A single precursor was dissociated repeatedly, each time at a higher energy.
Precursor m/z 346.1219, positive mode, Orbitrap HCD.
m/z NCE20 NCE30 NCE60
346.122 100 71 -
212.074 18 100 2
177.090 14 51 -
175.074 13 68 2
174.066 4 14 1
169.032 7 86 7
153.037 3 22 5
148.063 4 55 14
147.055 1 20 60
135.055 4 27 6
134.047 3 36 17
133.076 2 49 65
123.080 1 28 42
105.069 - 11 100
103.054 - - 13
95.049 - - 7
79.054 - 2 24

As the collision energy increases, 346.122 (C17H20N3O3S+) gives way to 105.069 (C8H9+) as the dominant ion.
Ion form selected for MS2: [M+H]+
Major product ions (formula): 212.074 C10H14NO2S+; 177.090 C9H11N3O+; 175.074 C9H9N3O+; 174.066 C9H8N3O+; 169.032 C8H9O2S+; 153.037 C8H9OS+; 148.063 C8H8N2O+; 147.055 C8H7N2O+
Identify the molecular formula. C17H19N3O3S
Any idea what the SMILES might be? Cc1ccc(S(=O)(=O)NCCn2cc(-c3ccco3)cn2)cc1C
